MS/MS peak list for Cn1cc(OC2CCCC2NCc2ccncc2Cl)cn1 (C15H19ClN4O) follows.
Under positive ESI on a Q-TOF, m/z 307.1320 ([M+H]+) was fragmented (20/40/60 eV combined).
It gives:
strong (>30%): 126.0111 [C6H5ClN+] 209.0849 [C11H14ClN2+] 307.1328 [C15H20ClN4O+]
medium (5-30%): 90.0345 [C6H4N+] 91.0420 [C6H5N+] 99.0002 114.0111 [C5H5ClN+] 143.0377 [C6H8ClN2+] 165.1029 [C9H13N2O+]
weak (<5%): 72.9849 99.0559 [C4H7N2O+]
CCS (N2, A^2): 172.6
